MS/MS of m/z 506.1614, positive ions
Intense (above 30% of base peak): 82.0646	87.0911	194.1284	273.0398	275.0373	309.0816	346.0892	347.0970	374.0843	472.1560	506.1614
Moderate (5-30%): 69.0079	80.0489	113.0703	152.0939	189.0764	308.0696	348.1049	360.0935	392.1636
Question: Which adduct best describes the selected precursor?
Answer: [M+H]+
Question: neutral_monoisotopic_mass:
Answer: 505.1544
Question: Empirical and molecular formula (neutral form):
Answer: C21H24FN7O5S
Question: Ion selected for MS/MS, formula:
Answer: C21H25FN7O5S+
Question: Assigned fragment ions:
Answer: 472.1560 C21H23FN7O3S+, 392.1636 C20H19FN7O+, 360.0935 C16H15FN5O2S+, 347.0970 C16H16FN4O2S+, 309.0816 C13H14FN4O2S+, 194.1284 C10H16N3O+, 82.0646 C5H8N+, 69.0079 C2HN2O+
Question: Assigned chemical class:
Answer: Benzenoids > Benzene and substituted derivatives > Benzenesulfonyl compounds
Question: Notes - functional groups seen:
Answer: sulfone, aniline nitrogen, nitro, benzene ring, piperidine, pyrimidine, aryl fluoride
Question: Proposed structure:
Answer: CC(C)c1noc(C2CCN(c3ncnc(Nc4ccc(S(C)(=O)=O)cc4F)c3[N+](=O)[O-])CC2)n1
Question: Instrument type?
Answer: Orbitrap ID-X
Question: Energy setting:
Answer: 30% (normalized)
